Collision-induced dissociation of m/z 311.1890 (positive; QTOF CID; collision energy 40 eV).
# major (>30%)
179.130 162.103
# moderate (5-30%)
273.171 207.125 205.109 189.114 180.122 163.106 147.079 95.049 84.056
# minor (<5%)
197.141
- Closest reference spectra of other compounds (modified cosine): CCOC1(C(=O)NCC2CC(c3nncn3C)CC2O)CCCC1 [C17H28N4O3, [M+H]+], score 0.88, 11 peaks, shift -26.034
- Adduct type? [M+H]+
- Elemental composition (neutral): C15H23FN4O2
- Elemental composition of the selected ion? C15H24FN4O2+
- Report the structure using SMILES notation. Cn1cnnc1C1CC(O)C(CNC(=O)C2(F)CCCC2)C1
